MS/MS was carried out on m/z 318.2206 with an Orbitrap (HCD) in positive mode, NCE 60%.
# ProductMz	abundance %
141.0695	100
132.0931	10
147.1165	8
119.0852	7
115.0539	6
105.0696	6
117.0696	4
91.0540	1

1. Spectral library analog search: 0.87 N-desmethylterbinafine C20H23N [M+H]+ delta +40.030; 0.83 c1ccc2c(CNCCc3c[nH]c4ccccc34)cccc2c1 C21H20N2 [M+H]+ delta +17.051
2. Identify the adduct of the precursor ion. [M+H]+
3. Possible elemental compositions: C13H25F2N7 (-2.0 ppm), C23H27N (-3.2 ppm), C17H32ClNO2 (+3.7 ppm), C16H32NO3P (+4.2 ppm); 6 CHNOPSFCl formulas within 5 ppm
4. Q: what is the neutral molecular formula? C23H27N
5. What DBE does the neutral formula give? 11
6. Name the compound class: Naphthalenes
7. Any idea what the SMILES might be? C(C)(C)(C)c1ccc(CN(C)Cc2cccc3ccccc23)cc1
8. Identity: butenafine
